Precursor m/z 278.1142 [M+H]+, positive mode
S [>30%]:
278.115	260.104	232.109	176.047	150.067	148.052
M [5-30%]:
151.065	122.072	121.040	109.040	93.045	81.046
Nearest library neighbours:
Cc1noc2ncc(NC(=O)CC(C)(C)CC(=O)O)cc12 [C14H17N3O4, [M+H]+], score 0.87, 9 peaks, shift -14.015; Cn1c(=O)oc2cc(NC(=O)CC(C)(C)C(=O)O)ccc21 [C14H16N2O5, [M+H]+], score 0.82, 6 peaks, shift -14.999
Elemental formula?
C13H15N3O4
Interpreted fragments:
260.104 C13H14N3O3+, 232.109 C12H14N3O2+, 150.067 C7H8N3O+
What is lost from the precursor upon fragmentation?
H2O (water) to 260.104; CH2O2 (formic acid (or H2O + CO)) to 232.109
Give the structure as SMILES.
Cc1noc2ncc(NC(=O)CC(C)CC(=O)O)cc12
What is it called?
3-methyl-4-({3-methyl-[1,2]oxazolo[5,4-b]pyridin-5-yl}carbamoyl)butanoic acid
Which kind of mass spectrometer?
Bruker timsTOF Pro 2
Collision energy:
stepped 20/40/60 eV
Collision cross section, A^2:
164.8
